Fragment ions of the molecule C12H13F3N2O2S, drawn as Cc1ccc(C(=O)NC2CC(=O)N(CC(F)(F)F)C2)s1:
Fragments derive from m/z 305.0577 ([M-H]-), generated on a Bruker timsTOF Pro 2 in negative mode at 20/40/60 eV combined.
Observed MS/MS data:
# High
305.058 [C12H12F3N2O2S-], 97.012
# Mid
285.053 [C12H11F2N2O2S-], 140.018 [C6H6NOS-], 144.026 [C6H4F2NO-], 124.021 [C6H3FNO-], 207.040
# Low
164.033 [C6H5F3NO-], 152.033 [C5H5F3NO-], 187.032 [C7H5F2N2O2-]
